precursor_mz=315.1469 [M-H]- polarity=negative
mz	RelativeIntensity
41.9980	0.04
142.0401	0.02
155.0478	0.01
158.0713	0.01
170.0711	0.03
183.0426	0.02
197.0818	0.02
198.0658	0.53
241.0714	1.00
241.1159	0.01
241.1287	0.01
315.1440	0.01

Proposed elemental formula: C16H20N4O3
Signature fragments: 41.9980 = cyanate
Equivalents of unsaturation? 9
Compound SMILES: CC1Nc2cc(C#N)ccc2NC(=O)C1NC(=O)OC(C)(C)C
Instrument: Orbitrap ID-X
Energy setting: NCE 20
